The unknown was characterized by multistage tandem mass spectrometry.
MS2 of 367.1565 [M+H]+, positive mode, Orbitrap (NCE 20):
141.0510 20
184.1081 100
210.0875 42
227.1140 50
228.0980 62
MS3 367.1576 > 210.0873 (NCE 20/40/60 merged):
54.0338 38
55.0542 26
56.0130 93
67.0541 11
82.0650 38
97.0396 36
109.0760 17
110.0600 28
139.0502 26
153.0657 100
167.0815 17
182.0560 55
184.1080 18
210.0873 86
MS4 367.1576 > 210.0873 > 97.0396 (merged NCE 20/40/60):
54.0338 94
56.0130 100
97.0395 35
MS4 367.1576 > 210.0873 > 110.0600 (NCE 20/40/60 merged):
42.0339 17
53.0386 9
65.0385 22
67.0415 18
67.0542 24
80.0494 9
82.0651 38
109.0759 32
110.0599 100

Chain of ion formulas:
C17H21F2N4O3+ -(C8H9F2N)-> C9H12N3O3+ -(C5H7NO2)-> C4H5N2O+
C17H21F2N4O3+ -(C8H9F2N)-> C9H12N3O3+ -(C3H4N2O2)-> C6H8NO+
Formula: C17H20F2N4O3
Smiles: CC(NC(=O)N1CCC2(CC1)NC(=O)N(C)C2=O)c1cccc(F)c1F
